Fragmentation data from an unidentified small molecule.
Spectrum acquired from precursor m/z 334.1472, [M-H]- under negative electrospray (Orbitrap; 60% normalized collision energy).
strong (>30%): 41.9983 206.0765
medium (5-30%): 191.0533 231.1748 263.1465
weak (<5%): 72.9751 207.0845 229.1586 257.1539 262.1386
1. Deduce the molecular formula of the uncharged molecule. C18H25NO3S
2. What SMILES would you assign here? CC(C)(C)c1cc(CC2SC(=O)NC2=O)cc(C(C)(C)C)c1O
